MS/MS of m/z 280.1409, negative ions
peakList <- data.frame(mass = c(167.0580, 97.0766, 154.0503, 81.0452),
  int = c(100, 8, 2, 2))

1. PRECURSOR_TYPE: [M-H]-
2. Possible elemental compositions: C7H20ClN9O (+0.9 ppm), C12H19N5O3 (-2.2 ppm), C12H22ClF2N3 (+4.1 ppm); 6 CHNOPSFCl formulas within 5 ppm
3. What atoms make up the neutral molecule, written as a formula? C12H19N5O3
4. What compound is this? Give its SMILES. CC(C)(C)n1nnc(C(=O)N2CCCCC2C(=O)O)n1
5. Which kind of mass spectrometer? Orbitrap ID-X
6. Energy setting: NCE 30
